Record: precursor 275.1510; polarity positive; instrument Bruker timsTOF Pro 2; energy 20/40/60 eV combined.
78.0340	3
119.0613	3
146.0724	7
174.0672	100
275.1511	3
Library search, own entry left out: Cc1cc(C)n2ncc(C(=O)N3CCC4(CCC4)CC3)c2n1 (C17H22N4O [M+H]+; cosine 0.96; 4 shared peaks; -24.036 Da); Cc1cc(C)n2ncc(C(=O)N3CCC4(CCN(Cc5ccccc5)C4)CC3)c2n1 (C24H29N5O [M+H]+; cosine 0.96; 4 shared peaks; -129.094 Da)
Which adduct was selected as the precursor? [M+H]+
Which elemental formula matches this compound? C14H18N4O2
Parent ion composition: C14H19N4O2+
SMILES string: Cc1cc(C)n2ncc(C(=O)N3CCOCC3C)c2n1
